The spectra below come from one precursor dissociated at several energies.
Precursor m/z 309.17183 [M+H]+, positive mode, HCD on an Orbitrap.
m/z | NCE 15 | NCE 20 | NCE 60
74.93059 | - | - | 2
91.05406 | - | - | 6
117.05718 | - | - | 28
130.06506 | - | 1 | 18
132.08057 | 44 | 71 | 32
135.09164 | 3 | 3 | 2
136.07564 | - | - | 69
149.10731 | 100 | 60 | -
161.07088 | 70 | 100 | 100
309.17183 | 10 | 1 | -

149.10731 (C9H13N2+) dominates at low energy and 161.07088 (C9H9N2O+) at high energy.
Fragments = 161.07088 C9H9N2O+, 149.10731 C9H13N2+, 132.08057 C9H10N+, 130.06506 C9H8N+, 117.05718 C8H7N+
Formula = C18H20N4O
Smiles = O=C(Nc1ccc2c(n1)CCC2)NC(c1ccccn1)C1CC1
